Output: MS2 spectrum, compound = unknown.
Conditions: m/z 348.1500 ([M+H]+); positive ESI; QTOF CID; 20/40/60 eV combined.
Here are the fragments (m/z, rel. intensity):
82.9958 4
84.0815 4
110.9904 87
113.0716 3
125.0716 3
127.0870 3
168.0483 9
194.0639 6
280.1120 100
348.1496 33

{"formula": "C16H21N5O2S", "smiles": "O=C(NCCn1ccnc1)N1CCCN(C(=O)c2ccsc2)CC1"}
